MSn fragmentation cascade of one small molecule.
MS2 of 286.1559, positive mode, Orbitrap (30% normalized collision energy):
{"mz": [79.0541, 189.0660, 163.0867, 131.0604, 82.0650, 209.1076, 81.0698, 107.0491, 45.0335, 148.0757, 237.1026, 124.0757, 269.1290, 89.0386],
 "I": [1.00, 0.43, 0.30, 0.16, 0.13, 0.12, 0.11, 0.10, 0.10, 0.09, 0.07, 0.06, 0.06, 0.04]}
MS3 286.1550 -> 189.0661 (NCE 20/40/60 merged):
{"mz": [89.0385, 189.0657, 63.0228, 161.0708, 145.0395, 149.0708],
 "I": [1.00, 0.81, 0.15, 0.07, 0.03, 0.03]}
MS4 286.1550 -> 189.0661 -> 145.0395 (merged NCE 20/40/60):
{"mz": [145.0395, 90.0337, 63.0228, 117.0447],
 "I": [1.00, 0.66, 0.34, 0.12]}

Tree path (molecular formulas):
C16H20N3O2+ -(C6H11N)-> C10H9N2O2+ -(C2H4O)-> C8H5N2O+
The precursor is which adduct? [M+H]+
Identify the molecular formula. C16H19N3O2
Molecular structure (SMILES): COCc1ccc(-c2noc(C3CC(N)C4CC34)n2)cc1
